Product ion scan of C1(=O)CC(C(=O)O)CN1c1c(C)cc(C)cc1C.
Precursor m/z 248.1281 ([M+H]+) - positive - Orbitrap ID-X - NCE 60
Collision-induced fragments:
# W, up to 5%
93.0697; 95.0490; 115.0542 [C9H7+]; 132.0808 [C9H10N+]; 158.0965 [C11H12N+]; 159.1043 [C11H13N+]
# M, 5 to 30%
79.0540; 103.0541 [C8H7+]; 104.0619 [C8H8+]; 105.0698 [C8H9+]; 117.0698 [C9H9+]; 120.0808 [C8H10N+]; 120.0931 [C9H12+]; 121.1011 [C9H13+]; 133.0886 [C9H11N+]; 134.0964 [C9H12N+]; 135.1043 [C9H13N+]
# S, over 30%
91.0541; 119.0855 [C9H11+]; 148.1120 [C10H14N+]
